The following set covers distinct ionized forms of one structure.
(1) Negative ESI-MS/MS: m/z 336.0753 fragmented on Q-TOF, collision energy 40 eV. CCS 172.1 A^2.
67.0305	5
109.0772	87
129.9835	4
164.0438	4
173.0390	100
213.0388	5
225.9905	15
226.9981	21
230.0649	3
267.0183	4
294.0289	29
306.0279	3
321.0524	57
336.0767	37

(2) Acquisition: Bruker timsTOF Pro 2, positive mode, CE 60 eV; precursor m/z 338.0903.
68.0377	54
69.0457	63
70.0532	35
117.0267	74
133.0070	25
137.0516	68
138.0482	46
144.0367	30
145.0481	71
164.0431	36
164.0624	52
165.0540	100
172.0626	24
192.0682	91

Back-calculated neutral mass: 337.0826 from 336.0753 as [M-H]-; 337.0830 from 338.0903 as [M+H]+.
Formula	C11H14F3N5O2S
Fragments	from the [M-H]- precursor, 321.0524 C10H10F3N5O2S-, 294.0289 C8H7F3N5O2S-, 225.9905 C5H3F3N3O2S-, 173.0390 C6H9N2O2S-, 109.0772 C6H9N2-
Smiles	CC(C)n1cc(S(=O)(=O)Nc2cn(C)nc2C(F)(F)F)cn1
